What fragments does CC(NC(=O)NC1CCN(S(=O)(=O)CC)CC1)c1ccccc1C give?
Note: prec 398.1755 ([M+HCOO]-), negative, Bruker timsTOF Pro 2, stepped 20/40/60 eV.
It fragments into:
strong (>30%): 191.086 [C7H15N2O2S-] 352.169 [C17H26N3O3S-] 398.176
medium (5-30%): 93.002 [C2H5O2S-]
weak (<5%): 217.061
